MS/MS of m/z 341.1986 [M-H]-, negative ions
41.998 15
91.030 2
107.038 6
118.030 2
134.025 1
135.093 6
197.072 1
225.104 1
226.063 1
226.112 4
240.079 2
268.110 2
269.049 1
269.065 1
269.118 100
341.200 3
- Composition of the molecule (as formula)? C19H26N4O2
- formula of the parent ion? C19H25N4O2-
- Deduced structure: CN(C)CCOc1ccc(NC(=O)c2n[nH]c3c2CCCCC3)cc1
- Instrument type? Orbitrap ID-X
- Energy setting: NCE 45%
